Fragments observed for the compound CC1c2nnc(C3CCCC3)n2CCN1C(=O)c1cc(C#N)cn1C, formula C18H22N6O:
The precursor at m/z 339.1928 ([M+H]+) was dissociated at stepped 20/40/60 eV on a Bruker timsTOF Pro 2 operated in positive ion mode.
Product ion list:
MZ: 78.0347; 96.0562; 105.0452; 122.0718; 133.0402; 164.1189; 191.1298; 202.0981; 339.1945
INTENSITY: 3; 4; 6; 2; 31; 51; 12; 3; 100
CCS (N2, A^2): 191.0
